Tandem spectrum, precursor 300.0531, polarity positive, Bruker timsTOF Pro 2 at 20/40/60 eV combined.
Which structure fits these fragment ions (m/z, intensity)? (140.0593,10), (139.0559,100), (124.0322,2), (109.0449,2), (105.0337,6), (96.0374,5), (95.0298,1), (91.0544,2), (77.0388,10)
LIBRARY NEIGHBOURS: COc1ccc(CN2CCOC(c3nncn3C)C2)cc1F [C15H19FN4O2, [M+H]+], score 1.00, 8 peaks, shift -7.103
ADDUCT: [M+H]+
FORMULA: C13H14FNO2S2
FRAGMENTS: 139.0559 C8H8FO+; 105.0337 C7H5O+; 96.0374 C6H5F+; 77.0388 C6H5+
NAME: 4-{[(3-fluoro-4-methoxyphenyl)methanesulfinyl]methyl}-2-methyl-1,3-thiazole
SMILES: c1cc(OC)c(F)cc1CS(=O)Cc1csc(C)n1
